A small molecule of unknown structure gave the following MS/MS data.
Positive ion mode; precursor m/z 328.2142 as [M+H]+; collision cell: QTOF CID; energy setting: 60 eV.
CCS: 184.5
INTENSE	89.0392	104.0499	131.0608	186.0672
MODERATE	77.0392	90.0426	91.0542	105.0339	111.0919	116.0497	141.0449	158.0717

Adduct [M+H]+ -> M = 328.2142 - 1.0073 = 327.2069 Da
Within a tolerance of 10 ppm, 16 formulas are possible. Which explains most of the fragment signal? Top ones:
C15H26FN5O2 -0.4 ppm, 64%
C16H30N3O2P -2.0 ppm, 64%
C10H27ClFN9 +2.2 ppm, 23%
C18H25N5O +3.1 ppm, 97%
C15H29N5OS -7.2 ppm, 61%
Fragment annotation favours C18H25N5O, with a +3.1 ppm error and RDBE of 9.
Key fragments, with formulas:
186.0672 C10H8N3O+, loss of C8H18N2
158.0717 C9H8N3+, loss of C9H18N2O
116.0497 C8H6N+, loss of C10H20N4O
105.0339 C7H5O+, loss of C11H21N5; benzoyl
104.0499 C7H6N+, loss of C11H20N4O
89.0392 C7H5+, loss of C11H21N5O
77.0392 C6H5+, loss of C12H21N5O; phenyl
Observed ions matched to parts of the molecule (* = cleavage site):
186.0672 *C(=O)c1ccc(Cn2cncn2)cc1
158.0717 *c1ccc(Cn2cncn2)cc1
105.0339 *C(=O)c1ccc(*)cc1
89.0392 *Cc1ccc(*)cc1
What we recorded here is 1-propyl-4-{4-[(1H-1,2,4-triazol-1-yl)methyl]benzoyl}-1,4-diazepane, with formula C18H25N5O and SMILES CCCN1CCCN(C(=O)c2ccc(Cn3cncn3)cc2)CC1.
